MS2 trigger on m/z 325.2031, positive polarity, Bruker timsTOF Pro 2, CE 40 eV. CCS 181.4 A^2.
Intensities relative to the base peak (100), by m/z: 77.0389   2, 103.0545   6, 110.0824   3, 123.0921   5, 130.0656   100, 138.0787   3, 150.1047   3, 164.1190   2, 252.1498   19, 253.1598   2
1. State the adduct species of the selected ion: [M+H]+
2. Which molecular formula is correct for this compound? C19H24N4O
3. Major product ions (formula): 252.1498 C16H18N3+, 130.0656 C9H8N+, 103.0545 C8H7+
4. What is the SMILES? Cc1cc(Cn2nc(C)c(C3COCCN3C)c2C)ccc1C#N
5. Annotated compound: 4-{[3,5-dimethyl-4-(4-methylmorpholin-3-yl)-1H-pyrazol-1-yl]methyl}-2-methylbenzonitrile
